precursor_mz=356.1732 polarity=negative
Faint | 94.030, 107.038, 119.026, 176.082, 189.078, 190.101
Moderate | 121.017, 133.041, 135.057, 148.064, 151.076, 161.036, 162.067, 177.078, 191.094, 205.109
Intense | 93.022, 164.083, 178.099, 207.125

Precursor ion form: [M-H]-
Molecular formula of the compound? C18H23N5O3
What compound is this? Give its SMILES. CCOc1ccc(C(=O)N2CCC(c3cc(O)nc(N(C)C)n3)C2)cn1
Proposed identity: 2-(dimethylamino)-6-[1-(6-ethoxypyridine-3-carbonyl)pyrrolidin-3-yl]pyrimidin-4-ol
Which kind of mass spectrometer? Bruker timsTOF Pro 2
Which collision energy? 60 eV
Collision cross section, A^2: 199.1
